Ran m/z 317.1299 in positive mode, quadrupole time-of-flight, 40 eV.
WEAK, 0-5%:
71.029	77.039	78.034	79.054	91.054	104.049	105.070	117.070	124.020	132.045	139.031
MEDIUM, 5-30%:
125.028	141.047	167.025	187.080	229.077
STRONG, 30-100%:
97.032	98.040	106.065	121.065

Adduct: [M+H]+
Neutral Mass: 316.1223
Candidate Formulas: C9H19ClF2N6O2 (0.0 ppm), C18H21O3P (-0.7 ppm), C17H17FN2O3 (+1.0 ppm), C12H20F4N2OS (-2.0 ppm); 52 CHNOPSFCl formulas within 10 ppm
Formula: C17H17FN2O3
Precursor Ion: C17H18FN2O3+
Groups: ester; amide; methoxy; benzene ring; pyridine; aryl fluoride
Smiles: COC(=O)C(C)C(NC(=O)c1ccncc1F)c1ccccc1
